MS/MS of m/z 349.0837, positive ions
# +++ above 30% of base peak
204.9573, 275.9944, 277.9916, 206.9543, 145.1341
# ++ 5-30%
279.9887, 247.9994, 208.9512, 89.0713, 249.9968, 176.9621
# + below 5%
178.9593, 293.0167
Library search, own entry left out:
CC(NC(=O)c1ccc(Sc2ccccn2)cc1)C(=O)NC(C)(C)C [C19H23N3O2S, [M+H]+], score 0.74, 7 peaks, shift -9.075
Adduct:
[M+H]+
Mass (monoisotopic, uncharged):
348.0756
What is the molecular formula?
C13H18Cl2N4O3
Identify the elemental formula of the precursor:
C13H19Cl2N4O3+
Which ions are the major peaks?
275.9944 C9H8Cl2N3O3+, 204.9573 C6H3Cl2N2O2+, 145.1341 C7H17N2O+
Structure, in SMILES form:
CN(CC(=O)NC(C)(C)C)C(=O)Cn1ncc(Cl)c(Cl)c1=O
Instrument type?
Bruker timsTOF Pro 2
Collision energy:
20 eV
Collision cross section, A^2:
175.5
